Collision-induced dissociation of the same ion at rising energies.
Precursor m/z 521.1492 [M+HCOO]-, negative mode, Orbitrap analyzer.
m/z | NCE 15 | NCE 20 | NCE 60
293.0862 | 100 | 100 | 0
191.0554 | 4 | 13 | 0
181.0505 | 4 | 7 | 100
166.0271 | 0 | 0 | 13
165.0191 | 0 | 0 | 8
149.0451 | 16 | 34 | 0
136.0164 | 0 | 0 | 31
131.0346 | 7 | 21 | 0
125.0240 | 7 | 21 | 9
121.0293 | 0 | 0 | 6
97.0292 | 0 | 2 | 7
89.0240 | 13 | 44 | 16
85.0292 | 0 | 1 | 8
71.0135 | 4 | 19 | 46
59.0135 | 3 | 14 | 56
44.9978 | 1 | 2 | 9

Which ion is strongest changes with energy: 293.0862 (C11H17O9-) at the low end, 181.0505 (C9H9O4-) at the high end.
Formula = C20H28O13
Name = Primeverin
Smiles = COC(=O)c1ccc(OC)cc1OC1OC(COC2OCC(O)C(O)C2O)C(O)C(O)C1O
